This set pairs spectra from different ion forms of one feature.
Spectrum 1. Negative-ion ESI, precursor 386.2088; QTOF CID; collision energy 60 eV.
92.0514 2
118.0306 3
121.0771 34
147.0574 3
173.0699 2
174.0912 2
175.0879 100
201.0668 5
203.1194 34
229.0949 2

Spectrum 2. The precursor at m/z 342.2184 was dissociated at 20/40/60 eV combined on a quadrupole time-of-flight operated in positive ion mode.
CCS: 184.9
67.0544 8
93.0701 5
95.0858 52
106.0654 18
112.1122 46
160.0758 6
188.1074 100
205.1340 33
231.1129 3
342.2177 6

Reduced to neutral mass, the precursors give 341.2106 from 386.2088 as [M+HCOO]-; 341.2111 from 342.2184 as [M+H]+.
Formula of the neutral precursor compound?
C20H27N3O2
Top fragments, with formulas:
from the [M+H]+ precursor, 205.1340 C12H17N2O+; 188.1074 C12H14NO+; 112.1122 C7H14N+; 106.0654 C7H8N+; 95.0858 C7H11+
Putative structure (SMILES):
O=C(NCc1cccc(NC(=O)C2CCC2)c1)NCC1CC=CCC1
